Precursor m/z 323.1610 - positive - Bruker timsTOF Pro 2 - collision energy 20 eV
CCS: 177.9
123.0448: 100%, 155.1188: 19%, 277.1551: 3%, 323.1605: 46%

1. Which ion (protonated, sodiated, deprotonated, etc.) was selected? [M+H]+
2. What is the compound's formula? C16H22N2O5
3. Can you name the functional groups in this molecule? carboxylic acid, amide, tertiary amine, piperazine, furan
4. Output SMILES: Cc1cc(C(=O)N2CCN(C3(C(=O)O)CCOC3)CC2)c(C)o1
